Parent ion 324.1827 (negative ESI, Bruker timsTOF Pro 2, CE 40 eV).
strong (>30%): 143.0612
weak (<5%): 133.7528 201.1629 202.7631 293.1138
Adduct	[M-H]-
Candidate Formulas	C18H23N5O (-0.9 ppm), C15H32FNOS2 (-2.9 ppm), C11H28N5O4P (+6.4 ppm), C13H29FN3O3P (-9.5 ppm); 19 CHNOPSFCl formulas within 10 ppm
Formula	C18H23N5O
Fragments	143.0612 C9H7N2-
Groups	amide, benzene ring, imidazole, pyrazole
Smiles	CCC(CC)n1nccc1C(=O)NC(C)c1nc2ccccc2[nH]1
